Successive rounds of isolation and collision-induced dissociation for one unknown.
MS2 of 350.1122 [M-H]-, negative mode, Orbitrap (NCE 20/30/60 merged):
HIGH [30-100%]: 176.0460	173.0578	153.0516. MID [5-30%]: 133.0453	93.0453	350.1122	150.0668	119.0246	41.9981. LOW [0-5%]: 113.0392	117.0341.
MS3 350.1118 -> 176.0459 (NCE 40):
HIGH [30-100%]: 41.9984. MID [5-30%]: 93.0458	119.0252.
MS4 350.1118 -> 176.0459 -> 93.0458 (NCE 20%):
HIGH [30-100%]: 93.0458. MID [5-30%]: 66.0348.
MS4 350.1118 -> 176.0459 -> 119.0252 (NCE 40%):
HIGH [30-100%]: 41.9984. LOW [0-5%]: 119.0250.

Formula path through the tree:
C17H15F3N3O2- -(C9H9F3)-> C8H6N3O2- -(C3HNO2)-> C5H5N2-
C17H15F3N3O2- -(C9H9F3)-> C8H6N3O2- -(C2H3NO)-> C6H3N2O-
So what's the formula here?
C17H16F3N3O2
Connectivity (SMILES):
CNC(=O)c1ccc(NC(=O)C(C)c2ccc(C(F)(F)F)cc2)nc1
